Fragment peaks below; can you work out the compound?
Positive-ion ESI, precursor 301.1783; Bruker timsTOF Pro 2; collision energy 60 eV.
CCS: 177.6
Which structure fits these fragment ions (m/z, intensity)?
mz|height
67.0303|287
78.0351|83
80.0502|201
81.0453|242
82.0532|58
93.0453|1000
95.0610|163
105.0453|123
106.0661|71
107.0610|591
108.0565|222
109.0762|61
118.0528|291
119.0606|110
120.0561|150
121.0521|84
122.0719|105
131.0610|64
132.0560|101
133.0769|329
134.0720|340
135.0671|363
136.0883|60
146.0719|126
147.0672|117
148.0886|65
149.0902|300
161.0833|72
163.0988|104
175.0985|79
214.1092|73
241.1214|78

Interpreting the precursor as [M+H]+ gives M = 301.1783 - 1.0073, i.e. 300.1710 Da.
Filtering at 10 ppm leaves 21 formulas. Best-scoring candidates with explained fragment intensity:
C12H21FN6O2 +0.1 ppm, 88%
C13H25N4O2P -1.6 ppm, 86%
C15H20N6O +3.9 ppm, 95%
The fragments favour C15H20N6O (+3.9 ppm; RDBE 9).
Which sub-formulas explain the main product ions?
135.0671 C6H7N4+, loss of C9H14N2O
134.0720 C7H8N3+, loss of C8H13N3O
133.0769 C8H9N2+, loss of C7H12N4O
118.0528 C7H6N2+, loss of C8H15N4O
107.0610 C6H7N2+, loss of C9H14N4O
93.0453 C5H5N2+, loss of C10H16N4O
67.0303 C3H3N2+, loss of C12H18N4O
Our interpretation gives N-cyclopropyl-6-[2-(1-methyl-1H-pyrazol-4-yl)morpholin-4-yl]pyrimidin-4-amine (C15H20N6O): Cn1cc(C2CN(c3cc(NC4CC4)ncn3)CCO2)cn1
